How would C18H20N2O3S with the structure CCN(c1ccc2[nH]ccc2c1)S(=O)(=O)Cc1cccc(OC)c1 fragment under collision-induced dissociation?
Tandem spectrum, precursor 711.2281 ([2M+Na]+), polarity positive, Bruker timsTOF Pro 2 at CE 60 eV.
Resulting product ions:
182.082  100, 159.092  68 [C10H11N2+], 145.063  65 [C8H10NaO+], 209.025  33 [C8H10NaO3S+], 367.108  29 [C18H20N2NaO3S+], 132.080  5, 117.057  3
CCS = 245.6
